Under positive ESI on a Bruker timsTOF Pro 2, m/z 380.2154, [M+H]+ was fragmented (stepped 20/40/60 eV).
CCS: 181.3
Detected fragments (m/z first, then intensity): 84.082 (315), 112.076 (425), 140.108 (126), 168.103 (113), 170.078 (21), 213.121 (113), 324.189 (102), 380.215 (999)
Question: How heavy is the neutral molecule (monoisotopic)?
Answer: 379.2071
Question: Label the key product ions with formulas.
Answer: 324.189 C17H24F2N3O+, 213.121 C11H15F2N2+, 168.103 C9H14NO2+, 140.108 C8H14NO+, 112.076 C6H10NO+, 84.082 C5H10N+
Question: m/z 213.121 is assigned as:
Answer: C11H15F2N2+
Question: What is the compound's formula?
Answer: C20H27F2N3O2
Question: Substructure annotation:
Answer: amide; aniline nitrogen; benzene ring; piperidine; aryl fluoride
Question: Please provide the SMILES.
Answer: CCC(=O)N1CCCC(C(=O)N2CCCN(c3ccc(F)c(F)c3)CC2)C1
